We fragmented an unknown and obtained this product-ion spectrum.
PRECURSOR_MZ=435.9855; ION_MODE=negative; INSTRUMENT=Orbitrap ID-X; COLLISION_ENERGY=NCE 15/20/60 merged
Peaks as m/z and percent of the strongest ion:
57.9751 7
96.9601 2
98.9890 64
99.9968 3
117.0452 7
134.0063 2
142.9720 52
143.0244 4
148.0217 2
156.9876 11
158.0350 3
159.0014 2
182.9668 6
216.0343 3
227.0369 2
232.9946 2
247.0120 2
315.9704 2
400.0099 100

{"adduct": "[M+Cl]-", "neutral_mass": "401.0172", "precursor_ion": "C17H12Cl2N5OS2-", "fragments": "216.0343 C9H6N5S-, 182.9668 C8H4ClOS-, 156.9876 C7H6ClS-, 142.9720 C6H4ClS-, 57.9751 CNS-", "formula": "C17H12ClN5OS2", "rdbe": "14", "groups": "amide; thioether; benzene ring; aryl chloride", "smiles": "O=C(CSc1ccc(Cl)cc1)Nc1ccc(-c2nn3cnnc3s2)cc1"}
